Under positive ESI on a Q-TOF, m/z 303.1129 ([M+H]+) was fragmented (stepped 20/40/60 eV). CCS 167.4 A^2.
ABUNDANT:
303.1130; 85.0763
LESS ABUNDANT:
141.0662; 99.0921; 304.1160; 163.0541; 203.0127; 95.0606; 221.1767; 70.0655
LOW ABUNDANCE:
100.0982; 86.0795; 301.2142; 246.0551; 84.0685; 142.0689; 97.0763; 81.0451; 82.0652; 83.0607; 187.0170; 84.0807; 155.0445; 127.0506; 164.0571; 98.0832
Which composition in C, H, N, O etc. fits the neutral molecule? C11H18N4O4S. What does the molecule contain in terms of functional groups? secondary amine, sulfonamide, piperazine, pyrimidine. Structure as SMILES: CC1CNCCN1S(=O)(=O)c1cn(C)c(=O)n(C)c1=O. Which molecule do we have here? 1,3-dimethyl-5-[(2-methylpiperazin-1-yl)sulfonyl]-1,2,3,4-tetrahydropyrimidine-2,4-dione.
